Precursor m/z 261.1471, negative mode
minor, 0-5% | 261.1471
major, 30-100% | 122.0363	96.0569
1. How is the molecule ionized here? [M-H]-
2. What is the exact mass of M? 262.1542
3. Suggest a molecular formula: C12H18N6O
4. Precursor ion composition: C12H17N6O-
5. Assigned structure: Cc1cc(NC(=O)Nc2cnn(C(C)(C)C)c2)[nH]n1
6. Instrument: Bruker timsTOF Pro 2
7. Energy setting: stepped 20/40/60 eV
8. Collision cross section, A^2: 170.7
